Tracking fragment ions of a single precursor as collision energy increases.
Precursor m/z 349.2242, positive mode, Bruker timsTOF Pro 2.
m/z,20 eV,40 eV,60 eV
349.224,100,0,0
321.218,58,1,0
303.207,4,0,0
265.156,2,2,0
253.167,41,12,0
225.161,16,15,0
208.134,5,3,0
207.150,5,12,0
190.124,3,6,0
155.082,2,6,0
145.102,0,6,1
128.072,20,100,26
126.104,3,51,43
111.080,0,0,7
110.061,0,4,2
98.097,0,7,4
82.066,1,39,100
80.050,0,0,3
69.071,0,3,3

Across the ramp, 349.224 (C18H29N4O3+) is the base peak at the low end and 82.066 (C5H8N+) at the high end.
Q: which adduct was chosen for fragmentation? [M+H]+. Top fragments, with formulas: 253.167 C12H21N4O2+; 128.072 C6H10NO2+; 126.104 C6H12N3+; 82.066 C5H8N+. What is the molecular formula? C18H28N4O3. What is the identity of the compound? (3S,4R)-3-(4-tert-butyl-1H-1,2,3-triazol-1-yl)-4-cyclopentaneamidocyclopentane-1-carboxylic acid. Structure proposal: CC(C)(C)c1cn(C2CC(C(=O)O)CC2NC(=O)C2CCCC2)nn1.
